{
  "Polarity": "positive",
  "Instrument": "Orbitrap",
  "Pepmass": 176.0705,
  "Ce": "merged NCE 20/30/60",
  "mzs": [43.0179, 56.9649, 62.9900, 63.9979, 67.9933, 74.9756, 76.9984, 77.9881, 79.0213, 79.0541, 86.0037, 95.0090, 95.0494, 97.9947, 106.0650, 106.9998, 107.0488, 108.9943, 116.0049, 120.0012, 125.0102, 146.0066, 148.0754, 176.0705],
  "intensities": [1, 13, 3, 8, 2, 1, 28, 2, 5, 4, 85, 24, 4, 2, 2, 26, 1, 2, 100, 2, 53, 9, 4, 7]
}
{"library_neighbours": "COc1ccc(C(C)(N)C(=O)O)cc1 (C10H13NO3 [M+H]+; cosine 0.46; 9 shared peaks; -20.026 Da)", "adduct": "[M+H-H2O]+", "neutral_mass": "193.0739", "candidate_formulas": "C10H11NO3 (-0.5 ppm), C8H13F2NS (+0.6 ppm), C5H12ClN5O (+3.9 ppm)", "formula": "C10H11NO3", "precursor_ion": "C10H10NO2+", "groups": "carboxylic acid; amide; benzene ring", "name": "3-acetamido-4-methylbenzoic acid", "smiles": "CC(=O)Nc1cc(C(=O)O)ccc1C"}
